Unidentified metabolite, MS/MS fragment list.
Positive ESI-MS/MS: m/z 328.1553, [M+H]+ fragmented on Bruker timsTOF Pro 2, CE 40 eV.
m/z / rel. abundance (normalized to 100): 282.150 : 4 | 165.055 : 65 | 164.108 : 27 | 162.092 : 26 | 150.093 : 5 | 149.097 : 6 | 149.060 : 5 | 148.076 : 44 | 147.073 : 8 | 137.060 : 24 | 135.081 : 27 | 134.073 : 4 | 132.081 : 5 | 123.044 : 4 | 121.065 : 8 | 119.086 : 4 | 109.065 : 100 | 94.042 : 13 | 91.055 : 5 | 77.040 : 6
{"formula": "C19H21NO4", "smiles": "COc1cccc(C(C(=O)O)N2CCc3cc(OC)ccc3C2)c1"}
